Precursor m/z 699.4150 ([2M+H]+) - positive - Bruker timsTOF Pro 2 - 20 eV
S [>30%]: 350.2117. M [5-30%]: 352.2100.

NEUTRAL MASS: 349.2035
FORMULA: C15H31N3O4S
RDBE: 2
